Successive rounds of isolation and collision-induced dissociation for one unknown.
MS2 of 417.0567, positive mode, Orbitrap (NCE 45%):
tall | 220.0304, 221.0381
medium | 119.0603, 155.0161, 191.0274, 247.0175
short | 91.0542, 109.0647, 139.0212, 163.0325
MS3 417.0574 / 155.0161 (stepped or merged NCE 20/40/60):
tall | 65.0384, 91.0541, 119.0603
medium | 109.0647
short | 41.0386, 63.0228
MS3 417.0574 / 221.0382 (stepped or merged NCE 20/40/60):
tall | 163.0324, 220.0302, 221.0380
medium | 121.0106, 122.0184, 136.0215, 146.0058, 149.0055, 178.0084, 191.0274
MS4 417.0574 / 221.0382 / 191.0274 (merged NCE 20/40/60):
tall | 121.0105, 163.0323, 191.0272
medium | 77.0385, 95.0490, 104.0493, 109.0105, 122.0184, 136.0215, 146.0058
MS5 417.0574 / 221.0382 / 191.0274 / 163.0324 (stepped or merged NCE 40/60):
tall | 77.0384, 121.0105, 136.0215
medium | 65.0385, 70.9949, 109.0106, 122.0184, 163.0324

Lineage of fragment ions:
C19H17N2O5S2+, minus C12H10N2O3S gives C7H7O2S+
C19H17N2O5S2+, minus C9H8O3S gives C10H9N2O2S+, minus CH2O gives C9H7N2OS+, minus CO gives C8H7N2S+
{"adduct": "[M+H]+", "formula": "C19H16N2O5S2", "smiles": "Cc1ccc(S(=O)(=O)CC(=O)Nc2nc(-c3ccc4c(c3)OCO4)cs2)cc1"}
